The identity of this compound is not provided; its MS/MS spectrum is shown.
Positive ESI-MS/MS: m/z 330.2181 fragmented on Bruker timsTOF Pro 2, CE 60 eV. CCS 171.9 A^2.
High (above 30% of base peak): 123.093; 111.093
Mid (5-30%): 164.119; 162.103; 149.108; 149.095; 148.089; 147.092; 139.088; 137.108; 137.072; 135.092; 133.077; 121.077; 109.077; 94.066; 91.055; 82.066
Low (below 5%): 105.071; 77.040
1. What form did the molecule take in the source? [M+H]+
2. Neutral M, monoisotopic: 329.2103
3. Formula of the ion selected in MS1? C19H28N3O2+
4. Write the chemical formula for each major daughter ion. 148.089 C8H10N3+; 139.088 C7H11N2O+; 137.108 C8H13N2+; 135.092 C8H11N2+; 123.093 C7H11N2+; 111.093 C6H11N2+; 109.077 C6H9N2+; 91.055 C7H7+
5. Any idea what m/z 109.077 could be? C6H9N2+
6. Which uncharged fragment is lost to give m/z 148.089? C11H18O2
7. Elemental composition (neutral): C19H27N3O2
8. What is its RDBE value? 8
9. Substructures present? secondary amine; benzene ring; pyrazole
10. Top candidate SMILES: Cc1cccc(OCCNC2CCOC2c2c(C)nn(C)c2C)c1
